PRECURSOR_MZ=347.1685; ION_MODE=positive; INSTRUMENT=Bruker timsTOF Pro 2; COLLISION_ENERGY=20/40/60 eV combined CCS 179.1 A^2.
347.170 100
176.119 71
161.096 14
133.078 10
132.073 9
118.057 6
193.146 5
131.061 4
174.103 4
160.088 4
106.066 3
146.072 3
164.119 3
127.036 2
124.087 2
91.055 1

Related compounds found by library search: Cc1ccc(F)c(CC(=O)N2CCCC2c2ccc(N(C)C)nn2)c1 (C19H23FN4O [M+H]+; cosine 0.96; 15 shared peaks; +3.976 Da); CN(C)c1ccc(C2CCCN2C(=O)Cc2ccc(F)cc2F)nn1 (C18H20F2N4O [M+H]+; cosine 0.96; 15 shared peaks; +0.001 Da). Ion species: [M+H]+. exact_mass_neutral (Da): 346.1605. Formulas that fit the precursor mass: C15H21F3N4O2 (-1.3 ppm), C18H20F2N4O (+2.0 ppm), C10H24F2N6O3S (+3.9 ppm), C15H30ClF2O2P (-8.0 ppm), C12H25ClF2N4O3 (+8.4 ppm); 57 CHNOPSFCl formulas within 10 ppm. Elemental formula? C18H20F2N4O. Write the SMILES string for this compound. CN(C)c1ccc(C2CCCN2C(=O)Cc2cc(F)ccc2F)nn1.
